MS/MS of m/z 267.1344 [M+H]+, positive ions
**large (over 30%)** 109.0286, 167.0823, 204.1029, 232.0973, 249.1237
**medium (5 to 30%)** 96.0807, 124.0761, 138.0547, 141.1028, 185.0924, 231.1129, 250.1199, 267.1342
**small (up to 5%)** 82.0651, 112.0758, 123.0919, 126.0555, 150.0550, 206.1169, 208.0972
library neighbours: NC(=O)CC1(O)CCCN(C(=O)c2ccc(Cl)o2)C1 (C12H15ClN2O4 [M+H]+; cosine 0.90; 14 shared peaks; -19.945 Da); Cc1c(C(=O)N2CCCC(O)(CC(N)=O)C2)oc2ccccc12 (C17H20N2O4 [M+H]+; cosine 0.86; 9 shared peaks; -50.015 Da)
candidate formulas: C13H24ClFS (0.0 ppm), C13H18N2O4 (+1.8 ppm), C16H17F3 (-4.2 ppm), C14H19FN2S (+6.9 ppm), C11H15FN6O (-7.6 ppm); 16 CHNOPSFCl formulas within 10 ppm
formula: C13H18N2O4
fragments: 249.1237 C13H17N2O3+; 232.0973 C13H14NO3+; 204.1029 C12H14NO2+; 167.0823 C8H11N2O2+; 109.0286 C6H5O2+
smiles: Cc1ccc(C(=O)N2CCCC(O)(CC(N)=O)C2)o1
name: 2-[3-hydroxy-1-(5-methylfuran-2-carbonyl)piperidin-3-yl]acetamide
instrument: Bruker timsTOF Pro 2
collision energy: 20 eV
ccs: 156.4
